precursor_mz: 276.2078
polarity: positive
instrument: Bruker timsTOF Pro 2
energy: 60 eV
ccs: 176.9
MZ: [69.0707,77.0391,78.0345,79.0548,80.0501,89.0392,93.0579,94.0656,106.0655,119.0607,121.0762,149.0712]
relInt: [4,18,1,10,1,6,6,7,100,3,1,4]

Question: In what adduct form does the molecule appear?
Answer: [M+H]+
Question: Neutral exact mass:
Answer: 275.1998
Question: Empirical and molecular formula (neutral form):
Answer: C16H25N3O
Question: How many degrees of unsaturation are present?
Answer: 6
Question: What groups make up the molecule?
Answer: aniline nitrogen, urea, benzene ring
Question: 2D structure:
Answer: CC1CCCCC1CNc1ccc(CNC(N)=O)cc1
